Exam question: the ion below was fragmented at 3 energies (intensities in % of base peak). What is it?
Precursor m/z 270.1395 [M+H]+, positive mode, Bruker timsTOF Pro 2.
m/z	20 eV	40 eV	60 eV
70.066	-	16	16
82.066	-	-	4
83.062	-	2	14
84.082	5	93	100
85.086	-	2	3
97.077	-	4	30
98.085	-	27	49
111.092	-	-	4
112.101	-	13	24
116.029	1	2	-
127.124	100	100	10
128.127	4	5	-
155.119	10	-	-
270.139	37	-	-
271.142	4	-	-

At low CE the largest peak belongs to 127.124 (C7H15N2+); by high CE, 84.082 (C5H10N+) is largest.
Fragments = 155.119 C8H15N2O+; 127.124 C7H15N2+; 112.101 C6H12N2+; 98.085 C5H10N2+; 97.077 C5H9N2+; 84.082 C5H10N+; 83.062 C4H7N2+; 70.066 C4H8N+
Formula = C11H19N5OS
Smiles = CCN1CCN(CC(=O)Nc2nnc(C)s2)CC1
